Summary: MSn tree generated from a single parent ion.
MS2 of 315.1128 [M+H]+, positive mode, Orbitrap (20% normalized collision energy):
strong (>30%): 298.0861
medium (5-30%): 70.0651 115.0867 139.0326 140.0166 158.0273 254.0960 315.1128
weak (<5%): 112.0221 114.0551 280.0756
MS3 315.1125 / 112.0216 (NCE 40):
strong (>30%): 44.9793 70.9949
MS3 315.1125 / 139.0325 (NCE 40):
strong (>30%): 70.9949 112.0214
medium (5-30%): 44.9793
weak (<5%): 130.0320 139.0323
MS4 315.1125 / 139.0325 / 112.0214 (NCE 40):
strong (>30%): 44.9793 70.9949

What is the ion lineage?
C12H19N4O4S+, minus C7H13N3O4 gives C5H6NS+
C12H19N4O4S+, minus C6H12N2O4 gives C6H7N2S+, minus CHN gives C5H6NS+
1. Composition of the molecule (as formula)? C12H18N4O4S
2. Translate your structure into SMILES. Cc1nc(CC(=O)NC(CCCNC(N)=O)C(=O)O)cs1
